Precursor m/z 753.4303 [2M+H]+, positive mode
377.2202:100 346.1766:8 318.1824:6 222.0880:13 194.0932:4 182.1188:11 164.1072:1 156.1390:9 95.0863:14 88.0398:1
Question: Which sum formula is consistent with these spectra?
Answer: C19H28N4O4
Question: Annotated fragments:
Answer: 346.1766 C18H24N3O4+; 222.0880 C10H12N3O3+; 182.1188 C10H16NO2+; 156.1390 C9H18NO+; 95.0863 C7H11+
Question: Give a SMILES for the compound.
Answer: CN1C(=O)COC(C(=O)N2CCOCC3(CCCC3)C2)C1c1cnn(C)c1
Question: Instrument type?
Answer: Bruker timsTOF Pro 2
Question: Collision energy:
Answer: stepped 20/40/60 eV
Question: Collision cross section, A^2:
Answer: 277.1
